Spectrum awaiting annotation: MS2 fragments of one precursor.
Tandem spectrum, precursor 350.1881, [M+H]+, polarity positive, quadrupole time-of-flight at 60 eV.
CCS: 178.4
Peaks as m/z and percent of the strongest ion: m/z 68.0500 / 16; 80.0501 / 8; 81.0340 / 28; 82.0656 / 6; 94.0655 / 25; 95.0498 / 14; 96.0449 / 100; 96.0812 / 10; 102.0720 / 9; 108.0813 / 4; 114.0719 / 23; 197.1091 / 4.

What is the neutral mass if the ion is [M+H]+? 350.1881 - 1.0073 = 349.1808 Da.
Taking C18H24FN3O3 from the 39 candidates at 10 ppm (+1.9 ppm error, RDBE 8).
Explained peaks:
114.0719 C6H9FN+, loss of C12H16N2O3
96.0449 C5H6NO+, loss of C13H19FN2O2
94.0655 C6H8N+, loss of C12H17FN2O3
81.0340 C5H5O+, loss of C13H20FN3O2
68.0500 C4H6N+, loss of C14H19FN2O3
Fragments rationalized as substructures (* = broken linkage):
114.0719 *CC1CC(F)CN1C*
96.0449 *Cc1cc(C)no1
81.0340 *Cc1ccoc1
Final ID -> Cc1cc(CN2CC(F)CC2CN(C)C(=O)CCc2ccoc2)on1 | C18H24FN3O3
